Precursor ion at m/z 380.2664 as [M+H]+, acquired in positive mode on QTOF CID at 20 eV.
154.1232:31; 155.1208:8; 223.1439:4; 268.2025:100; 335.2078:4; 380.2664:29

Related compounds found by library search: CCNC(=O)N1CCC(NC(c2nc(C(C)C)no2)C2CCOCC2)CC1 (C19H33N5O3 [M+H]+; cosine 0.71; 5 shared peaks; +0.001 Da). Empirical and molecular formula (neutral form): C19H33N5O3. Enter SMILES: CC(C)c1noc(C(NC2CCN(C(=O)N(C)C)CC2)C2CCOCC2)n1.
